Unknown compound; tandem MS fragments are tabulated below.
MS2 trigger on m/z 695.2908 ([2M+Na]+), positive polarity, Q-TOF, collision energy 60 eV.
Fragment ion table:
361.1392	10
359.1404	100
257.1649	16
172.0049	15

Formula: C17H24N2O3S
Smiles: CS(=O)(=O)CCNC(=O)N1CC(c2ccccc2)C2(CCC2)C1
